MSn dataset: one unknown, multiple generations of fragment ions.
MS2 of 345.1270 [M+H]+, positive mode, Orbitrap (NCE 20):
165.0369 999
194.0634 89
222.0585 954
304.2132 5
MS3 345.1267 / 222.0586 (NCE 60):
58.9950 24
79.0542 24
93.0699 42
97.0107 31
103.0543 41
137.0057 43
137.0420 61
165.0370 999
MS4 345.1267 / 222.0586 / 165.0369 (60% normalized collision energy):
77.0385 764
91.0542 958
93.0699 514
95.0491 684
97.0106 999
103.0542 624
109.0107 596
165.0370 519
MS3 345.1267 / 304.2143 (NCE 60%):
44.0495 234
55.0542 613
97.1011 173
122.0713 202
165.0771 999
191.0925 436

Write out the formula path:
C18H21N2O3S+, minus C7H9NO gives C11H12NO2S+, minus C2H3NO gives C9H9OS+
Question: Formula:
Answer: C18H20N2O3S
Question: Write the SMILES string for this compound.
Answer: c1c(C(=O)NCC(=O)Nc2cccc(OC)c2)sc2c1CCCC2
